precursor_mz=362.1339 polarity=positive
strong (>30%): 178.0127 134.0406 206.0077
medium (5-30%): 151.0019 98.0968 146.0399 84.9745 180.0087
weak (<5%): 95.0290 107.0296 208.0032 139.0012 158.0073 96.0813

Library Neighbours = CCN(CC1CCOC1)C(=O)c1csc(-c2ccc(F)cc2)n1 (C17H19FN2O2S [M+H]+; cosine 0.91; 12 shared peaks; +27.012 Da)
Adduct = [M+H]+
Formula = C18H20FN3O2S
Groups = amide; benzene ring; piperidine; thiazole; aryl fluoride
Smiles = CC(=O)NCC1CCN(C(=O)c2csc(-c3ccc(F)cc3)n2)CC1
Instrument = Bruker timsTOF Pro 2
Collision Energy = 60 eV
Ccs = 180.5
